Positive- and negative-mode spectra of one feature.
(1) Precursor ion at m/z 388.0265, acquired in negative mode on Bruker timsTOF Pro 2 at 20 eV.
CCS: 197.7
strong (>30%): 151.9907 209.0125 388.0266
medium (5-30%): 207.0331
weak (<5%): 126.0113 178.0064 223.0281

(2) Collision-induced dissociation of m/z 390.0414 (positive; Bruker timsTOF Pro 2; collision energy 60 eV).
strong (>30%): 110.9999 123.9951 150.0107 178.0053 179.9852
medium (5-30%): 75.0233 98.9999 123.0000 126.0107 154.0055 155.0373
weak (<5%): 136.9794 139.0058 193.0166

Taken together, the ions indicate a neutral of 389.0338 from 388.0265 as [M-H]-; 389.0341 from 390.0414 as [M+H]+.
formula: C18H13Cl2N3O3
fragments: from the [M-H]- precursor, 209.0125 C9H6ClN2O2-, 207.0331 C10H8ClN2O-, 178.0064 C9H5ClNO-, 151.9907 C7H3ClNO-
smiles: CNC(=O)c1ccc(NC(=O)c2cc(-c3cccc(Cl)c3)no2)cc1Cl
